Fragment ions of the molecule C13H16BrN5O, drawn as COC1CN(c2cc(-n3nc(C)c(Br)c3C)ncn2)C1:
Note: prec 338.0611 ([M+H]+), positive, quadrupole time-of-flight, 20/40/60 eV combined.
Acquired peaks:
• 132.0577 0.03
• 133.0638 0.02
• 134.0720 0.02
• 145.0661 0.03
• 160.0769 0.02
• 174.9875 0.03
• 185.0802 0.02
• 186.0813 0.02
• 186.9876 0.11
• 200.0954 0.07
• 201.1016 0.06
• 223.9829 0.05
• 225.9945 0.02
• 250.9935 0.03
• 280.0199 0.38
• 306.0357 0.12
• 338.0611 1.00
Ion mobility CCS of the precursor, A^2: 172.6
